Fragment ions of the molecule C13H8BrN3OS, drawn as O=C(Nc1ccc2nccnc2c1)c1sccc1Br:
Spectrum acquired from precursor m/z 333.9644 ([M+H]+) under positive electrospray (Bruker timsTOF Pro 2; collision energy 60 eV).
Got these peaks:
mz_array = np.array([81.9879,109.9833,116.9338,119.0606,120.0463,146.0720,147.0558,160.9063,188.9010])
intensity_array = np.array([0.206,0.076,0.079,0.023,0.026,0.074,0.068,0.140,1.000])
ion = ["C4H2S+","","","","","C8H8N3+","","C4H2BrS+","C5H2BrOS+"]
CCS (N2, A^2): 165.1
